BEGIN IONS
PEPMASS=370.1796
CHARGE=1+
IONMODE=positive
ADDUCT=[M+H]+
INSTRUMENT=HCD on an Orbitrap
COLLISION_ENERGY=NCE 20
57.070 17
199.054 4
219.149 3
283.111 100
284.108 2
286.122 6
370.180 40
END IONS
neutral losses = C4H9NO (morpholine) to 283.111
formula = C17H27N3O4S
groups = amide, sulfonamide, pyridine, morpholine
smiles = CC(C)(C)C(=O)N(CCS(=O)(=O)N1CCOCC1)Cc1ccccn1
